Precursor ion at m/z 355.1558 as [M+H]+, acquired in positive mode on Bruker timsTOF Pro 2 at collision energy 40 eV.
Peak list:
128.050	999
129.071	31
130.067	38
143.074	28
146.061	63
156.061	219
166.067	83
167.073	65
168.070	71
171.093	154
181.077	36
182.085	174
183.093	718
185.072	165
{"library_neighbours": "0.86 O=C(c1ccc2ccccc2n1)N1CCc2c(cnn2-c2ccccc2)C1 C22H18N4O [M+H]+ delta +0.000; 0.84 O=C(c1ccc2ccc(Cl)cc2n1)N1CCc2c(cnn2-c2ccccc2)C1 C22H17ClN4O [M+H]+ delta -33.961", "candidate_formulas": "C22H18N4O (+1.3 ppm), C13H27ClN4O3S (-2.0 ppm), C13H25Cl2FN6 (-4.7 ppm), C19H24F2O2S (+5.7 ppm), C13H26N2O7S (+6.9 ppm); 68 CHNOPSFCl formulas within 10 ppm", "formula": "C22H18N4O", "fragments": "185.072 C11H9N2O+, 183.093 C12H11N2+, 182.085 C12H10N2+, 171.093 C11H11N2+, 168.070 C11H8N2+, 167.073 C12H9N+, 166.067 C12H8N+, 128.050 C9H6N+", "smiles": "c1nn(-c2ccccc2)c2c1CN(C(=O)c1nccc3ccccc13)CC2"}
